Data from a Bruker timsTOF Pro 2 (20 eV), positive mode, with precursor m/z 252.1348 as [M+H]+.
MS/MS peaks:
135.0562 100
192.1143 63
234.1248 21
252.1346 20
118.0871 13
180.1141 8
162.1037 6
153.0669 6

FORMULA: C12H17N3O3
SMILES: CCN(CCC(=O)O)C(=O)c1cc(C2CC2)[nH]n1
